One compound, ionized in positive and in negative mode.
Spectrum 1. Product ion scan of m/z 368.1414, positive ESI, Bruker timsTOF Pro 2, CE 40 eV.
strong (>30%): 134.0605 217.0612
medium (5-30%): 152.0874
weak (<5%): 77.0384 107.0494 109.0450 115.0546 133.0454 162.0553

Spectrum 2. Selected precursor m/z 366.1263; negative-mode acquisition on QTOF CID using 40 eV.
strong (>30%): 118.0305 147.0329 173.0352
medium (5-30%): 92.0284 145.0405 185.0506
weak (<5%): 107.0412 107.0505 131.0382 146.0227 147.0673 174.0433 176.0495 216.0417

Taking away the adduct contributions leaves 367.1341 from 368.1414 as [M+H]+, 367.1336 from 366.1263 as [M-H]-.
FORMULA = C20H18FN3O3
FRAGMENTS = from the [M+H]+ precursor, 217.0612 C11H9N2O3+, 152.0874 C9H11FN+, 115.0546 C9H7+, 107.0494 C7H7O+
SMILES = COc1ccc(-n2cc(O)c(C(=O)NC3(c4cccc(F)c4)CC3)n2)cc1
